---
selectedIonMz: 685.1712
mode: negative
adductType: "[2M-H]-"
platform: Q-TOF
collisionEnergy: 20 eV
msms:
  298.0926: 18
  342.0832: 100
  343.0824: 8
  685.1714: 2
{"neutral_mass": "343.0890", "formula": "C15H18FNO5S", "rdbe": "7"}
